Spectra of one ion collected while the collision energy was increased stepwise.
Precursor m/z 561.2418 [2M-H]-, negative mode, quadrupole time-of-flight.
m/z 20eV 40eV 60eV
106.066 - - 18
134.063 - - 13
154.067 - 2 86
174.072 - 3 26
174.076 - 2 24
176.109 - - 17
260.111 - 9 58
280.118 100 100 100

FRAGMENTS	106.066 C7H8N-
FORMULA	C12H18F3NO3
SMILES	CC(CNC(=O)C1CCCCC1C(F)(F)F)C(=O)O
